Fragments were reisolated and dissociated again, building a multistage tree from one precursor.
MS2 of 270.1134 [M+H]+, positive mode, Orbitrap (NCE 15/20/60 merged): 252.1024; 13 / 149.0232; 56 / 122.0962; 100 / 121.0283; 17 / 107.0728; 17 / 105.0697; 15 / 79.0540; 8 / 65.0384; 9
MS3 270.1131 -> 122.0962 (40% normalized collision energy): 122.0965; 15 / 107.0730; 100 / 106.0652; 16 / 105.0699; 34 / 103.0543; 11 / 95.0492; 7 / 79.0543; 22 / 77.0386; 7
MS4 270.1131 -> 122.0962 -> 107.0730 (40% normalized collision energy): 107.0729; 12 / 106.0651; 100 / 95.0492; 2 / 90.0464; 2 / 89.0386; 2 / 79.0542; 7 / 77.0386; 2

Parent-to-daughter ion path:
C16H16NO3+ -(C8H4O3)-> C8H12N+ -(CH3)-> C7H9N+
Q: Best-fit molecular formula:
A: C16H15NO3
Q: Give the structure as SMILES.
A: Cc1cccc(C)c1NC(=O)c1ccccc1C(=O)O
Q: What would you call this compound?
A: Ftaxilide
